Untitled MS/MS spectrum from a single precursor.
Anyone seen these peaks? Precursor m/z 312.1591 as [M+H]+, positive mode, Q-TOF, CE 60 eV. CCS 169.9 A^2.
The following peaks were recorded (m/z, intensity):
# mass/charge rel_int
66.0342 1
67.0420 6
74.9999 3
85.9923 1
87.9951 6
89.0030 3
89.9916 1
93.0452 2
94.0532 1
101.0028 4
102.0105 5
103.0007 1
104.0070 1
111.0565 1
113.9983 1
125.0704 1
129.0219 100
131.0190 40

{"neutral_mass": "311.1513", "precursor_ion": "C14H23ClN5O+", "fragments": "129.0219 C5H6ClN2+; 67.0420 C4H5N+", "formula": "C14H22ClN5O", "rdbe": "6", "groups": "tertiary amine; urea; piperidine; pyrazole; aryl chloride", "smiles": "CC(C)N1C(=O)NC2CN(Cc3c(Cl)cnn3C)CCC21"}
